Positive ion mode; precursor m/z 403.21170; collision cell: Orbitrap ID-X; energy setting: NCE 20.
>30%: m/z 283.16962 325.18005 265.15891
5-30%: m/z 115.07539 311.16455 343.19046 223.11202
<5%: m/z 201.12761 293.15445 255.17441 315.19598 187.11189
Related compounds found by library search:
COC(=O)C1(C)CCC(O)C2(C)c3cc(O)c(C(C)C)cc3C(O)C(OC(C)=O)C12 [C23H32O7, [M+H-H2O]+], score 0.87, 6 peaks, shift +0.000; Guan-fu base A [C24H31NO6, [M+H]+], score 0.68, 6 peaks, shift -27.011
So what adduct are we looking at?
[M+H-H2O]+
Anyone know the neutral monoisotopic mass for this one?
420.2148
Give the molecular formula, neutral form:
C23H32O7
Q: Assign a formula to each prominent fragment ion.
325.18005 C21H25O3+; 311.16455 C20H23O3+; 283.16962 C19H23O2+; 265.15891 C19H21O+; 115.07539 C6H11O2+
Anyone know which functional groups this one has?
ester, phenol, alcohol, methoxy, benzene ring
Structure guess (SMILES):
COC(=O)C1(C)CCC(O)C2(C)c3c(O)cc(C(C)C)cc3C(O)C(OC(C)=O)C12
